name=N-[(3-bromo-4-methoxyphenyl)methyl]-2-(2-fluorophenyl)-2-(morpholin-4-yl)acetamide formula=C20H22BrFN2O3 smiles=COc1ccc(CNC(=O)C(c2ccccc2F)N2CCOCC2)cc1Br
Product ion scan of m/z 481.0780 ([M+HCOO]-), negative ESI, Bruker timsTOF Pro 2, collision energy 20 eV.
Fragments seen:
#ProductMz	RelativeIntensity	assignment
415.0664	1000	C20H20BrN2O3-
435.0757	501	C20H21BrFN2O3-
401.1048	192
194.1020	97
194.0967	95
